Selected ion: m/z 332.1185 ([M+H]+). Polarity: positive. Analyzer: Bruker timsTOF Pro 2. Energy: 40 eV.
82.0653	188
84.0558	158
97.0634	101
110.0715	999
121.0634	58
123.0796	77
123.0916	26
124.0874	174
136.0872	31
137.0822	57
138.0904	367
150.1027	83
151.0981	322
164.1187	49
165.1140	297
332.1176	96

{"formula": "C15H17N5O2S", "smiles": "Cc1nc(C2CCN(S(=O)(=O)c3ccccc3C#N)CC2)n[nH]1", "name": "2-{[4-(5-methyl-1H-1,2,4-triazol-3-yl)piperidin-1-yl]sulfonyl}benzonitrile"}
